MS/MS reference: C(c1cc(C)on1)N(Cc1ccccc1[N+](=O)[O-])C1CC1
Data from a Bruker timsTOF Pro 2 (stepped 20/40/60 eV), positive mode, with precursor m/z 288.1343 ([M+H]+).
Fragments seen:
tall (>30%): 78.0466 [C6H6+], 136.0401 [C7H6NO2+], 288.1344 [C15H18N3O3+]. medium (5-30%): 77.0389 [C6H5+], 82.0654 [C5H8N+], 109.0767 [C6H9N2+], 137.0717 [C7H9N2O+], 151.0873 [C8H11N2O+], 153.1030 [C8H13N2O+], 205.0974 [C11H13N2O2+]. short (<5%): 152.0945 [C8H12N2O+].
